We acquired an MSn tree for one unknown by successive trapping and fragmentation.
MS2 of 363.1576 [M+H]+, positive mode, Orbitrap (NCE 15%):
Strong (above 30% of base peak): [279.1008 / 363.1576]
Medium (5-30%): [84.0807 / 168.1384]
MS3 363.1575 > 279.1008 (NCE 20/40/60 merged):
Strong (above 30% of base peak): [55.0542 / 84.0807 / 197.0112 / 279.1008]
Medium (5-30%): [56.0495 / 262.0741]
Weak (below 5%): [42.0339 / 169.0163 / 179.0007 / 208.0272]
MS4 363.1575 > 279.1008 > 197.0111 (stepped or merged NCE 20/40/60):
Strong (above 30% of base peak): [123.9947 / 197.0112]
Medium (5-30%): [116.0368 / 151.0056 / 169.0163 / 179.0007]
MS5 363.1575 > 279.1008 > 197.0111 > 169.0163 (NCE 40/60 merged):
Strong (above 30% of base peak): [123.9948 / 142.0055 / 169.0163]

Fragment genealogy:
C18H24ClN4O2+ -(C5H8O)-> C13H16ClN4O+
formula: C18H23ClN4O2
smiles: CC(C)CC(=O)N1CCC(NC(=O)c2cc3cc(Cl)ccn3n2)CC1
